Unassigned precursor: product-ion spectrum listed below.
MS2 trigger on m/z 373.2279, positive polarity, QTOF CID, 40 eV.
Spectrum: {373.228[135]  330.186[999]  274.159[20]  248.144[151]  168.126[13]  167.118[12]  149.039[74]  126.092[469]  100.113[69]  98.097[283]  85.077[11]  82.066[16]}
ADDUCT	[M+H]+
FRAGMENTS	330.186 C15H28N3O3S+, 248.144 C10H22N3O2S+, 126.092 C7H12NO+, 100.113 C6H14N+, 98.097 C6H12N+
FORMULA	C17H32N4O3S
RDBE	4
NAME	1-{[4-(2-methylpiperidine-3-carbonyl)piperazin-1-yl]sulfonyl}azepane
SMILES	CC1NCCCC1C(=O)N1CCN(S(=O)(=O)N2CCCCCC2)CC1
